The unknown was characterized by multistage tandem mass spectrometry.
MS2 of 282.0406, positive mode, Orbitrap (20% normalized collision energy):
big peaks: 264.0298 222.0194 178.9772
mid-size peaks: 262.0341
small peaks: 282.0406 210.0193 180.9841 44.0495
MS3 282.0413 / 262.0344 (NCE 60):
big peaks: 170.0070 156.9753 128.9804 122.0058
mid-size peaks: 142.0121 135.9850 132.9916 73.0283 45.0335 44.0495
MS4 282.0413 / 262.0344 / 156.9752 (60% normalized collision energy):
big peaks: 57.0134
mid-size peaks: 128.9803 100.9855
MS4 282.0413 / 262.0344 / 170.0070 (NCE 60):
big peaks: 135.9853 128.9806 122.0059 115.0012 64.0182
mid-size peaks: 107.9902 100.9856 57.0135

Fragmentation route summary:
C10H11F3NO3S+, minus FH gives C10H10F2NO3S+, minus C3H5FO2 gives C7H5FNOS+
Which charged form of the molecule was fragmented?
[M+H]+
Provide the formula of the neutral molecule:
C10H10F3NO3S
Best-matching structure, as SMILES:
CN(CCC(=O)O)C(=O)c1ccsc1C(F)(F)F
